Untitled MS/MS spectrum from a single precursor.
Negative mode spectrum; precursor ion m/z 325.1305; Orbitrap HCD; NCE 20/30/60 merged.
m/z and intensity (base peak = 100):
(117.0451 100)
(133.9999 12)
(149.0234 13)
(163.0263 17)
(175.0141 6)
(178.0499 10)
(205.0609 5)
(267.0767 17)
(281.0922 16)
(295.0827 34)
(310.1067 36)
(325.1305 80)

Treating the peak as [M-H]- leaves a neutral of 325.1305 + 1.0073 = 326.1378 Da.
The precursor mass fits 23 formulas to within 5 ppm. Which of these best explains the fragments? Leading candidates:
C15H20F2N4S +0.3 ppm, 100%
C17H18N4O3 -0.3 ppm, 100%
C12H19ClN8O +2.3 ppm, 87%
C11H19N8O2P +2.8 ppm, 84%
C14H19FN4O4 -3.9 ppm, 100%
Fragment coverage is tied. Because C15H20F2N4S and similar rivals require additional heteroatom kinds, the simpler C17H18N4O3 is chosen (-0.3 ppm; RDBE 11).
Subformula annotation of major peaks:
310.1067 C16H14N4O3-, loss of a methyl radical (CH3)
295.0827 C15H11N4O3-, loss of C2H6
281.0922 C16H13N2O3-, loss of CH4N2
149.0234 C8H5O3-, loss of C9H12N4
Candidate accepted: COc1cc(-c2nnn(-c3ccccc3)c2N)cc(OC)c1OC, C17H18N4O3.
